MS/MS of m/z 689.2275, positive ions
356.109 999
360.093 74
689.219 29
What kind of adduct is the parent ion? [2M+Na]+
Neutral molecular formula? C15H18F3NO4
Instrument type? Bruker timsTOF Pro 2
Energy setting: 20 eV
CCS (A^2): 250.7
